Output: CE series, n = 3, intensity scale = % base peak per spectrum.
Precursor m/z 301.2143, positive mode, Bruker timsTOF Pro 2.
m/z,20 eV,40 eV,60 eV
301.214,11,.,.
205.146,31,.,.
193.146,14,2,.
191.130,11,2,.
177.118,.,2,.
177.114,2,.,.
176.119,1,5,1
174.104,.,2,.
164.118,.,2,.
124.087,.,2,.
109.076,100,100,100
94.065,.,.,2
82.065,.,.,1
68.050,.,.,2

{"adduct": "[M+H]+", "fragments": "205.146 C11H17N4+, 193.146 C10H17N4+, 191.130 C10H15N4+, 109.076 C6H9N2+", "formula": "C16H24N6", "smiles": "Cc1c(CN2CCCC2c2ccc(N(C)C)nn2)cnn1C"}
